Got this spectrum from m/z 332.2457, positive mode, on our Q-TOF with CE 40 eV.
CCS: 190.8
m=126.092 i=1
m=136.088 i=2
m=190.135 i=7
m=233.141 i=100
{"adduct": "[M+H]+", "candidate_formulas": "C16H34N3O2P (-1.3 ppm), C17H34ClN3O (-1.9 ppm), C18H29N5O (+3.7 ppm), C13H29F4N5 (+7.6 ppm); 8 CHNOPSFCl formulas within 10 ppm", "formula": "C18H29N5O", "fragments": "233.141 C12H17N4O+; 190.135 C11H16N3+", "rdbe": "7", "groups": "urea; piperidine; pyrimidine", "smiles": "C1CCCC(C)N1C(=O)NC1CCN(c2cc(CC)ncn2)CC1"}
